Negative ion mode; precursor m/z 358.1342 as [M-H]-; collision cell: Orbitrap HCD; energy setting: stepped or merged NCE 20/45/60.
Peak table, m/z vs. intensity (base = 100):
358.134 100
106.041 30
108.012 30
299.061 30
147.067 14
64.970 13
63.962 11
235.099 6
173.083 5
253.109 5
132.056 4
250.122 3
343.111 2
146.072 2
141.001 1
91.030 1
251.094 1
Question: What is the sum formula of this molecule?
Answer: C17H21N5O2S
Question: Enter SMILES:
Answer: Cc1cc2c(NC(C)c3cccc(S(=O)(=O)N(C)C)c3)nccn2n1
